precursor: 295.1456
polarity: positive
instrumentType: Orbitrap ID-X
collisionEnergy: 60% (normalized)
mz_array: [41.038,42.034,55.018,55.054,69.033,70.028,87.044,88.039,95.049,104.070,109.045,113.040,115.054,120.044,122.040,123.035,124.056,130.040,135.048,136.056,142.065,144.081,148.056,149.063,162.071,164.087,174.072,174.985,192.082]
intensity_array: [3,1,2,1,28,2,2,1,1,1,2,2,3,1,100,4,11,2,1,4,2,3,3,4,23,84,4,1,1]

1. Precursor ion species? [M+H]+
2. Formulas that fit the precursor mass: C17H23ClO2 (-1.1 ppm), C15H19FN2O3 (+1.2 ppm), C13H21F3N2S (+1.9 ppm), C11H18N8S (+2.8 ppm), C10H23ClN6S (-3.5 ppm); 12 CHNOPSFCl formulas within 5 ppm
3. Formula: C15H19FN2O3
4. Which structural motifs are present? ester, amide, methoxy, aniline nitrogen, benzene ring, pyrrolidine, aryl fluoride
5. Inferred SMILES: C(CNC(=O)C1CCN(c2ccccc2F)C1)C(=O)OC
